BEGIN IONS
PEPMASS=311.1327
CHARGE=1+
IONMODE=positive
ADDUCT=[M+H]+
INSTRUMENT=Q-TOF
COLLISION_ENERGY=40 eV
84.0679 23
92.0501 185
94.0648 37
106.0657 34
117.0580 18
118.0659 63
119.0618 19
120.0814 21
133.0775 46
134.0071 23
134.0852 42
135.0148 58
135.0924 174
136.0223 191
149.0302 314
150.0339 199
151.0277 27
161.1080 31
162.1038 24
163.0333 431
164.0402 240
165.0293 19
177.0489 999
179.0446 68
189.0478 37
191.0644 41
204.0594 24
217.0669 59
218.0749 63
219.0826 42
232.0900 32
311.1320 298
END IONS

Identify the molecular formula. C17H18N4S. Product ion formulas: 218.0749 C11H12N3S+, 177.0489 C9H9N2S+, 164.0402 C8H8N2S+, 163.0333 C8H7N2S+, 136.0223 C7H6NS+, 135.0924 C8H11N2+, 118.0659 C8H8N+, 92.0501 C6H6N+. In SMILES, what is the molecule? c1ccc(CN2CCN(c3ccnc4ccsc34)CC2)nc1.
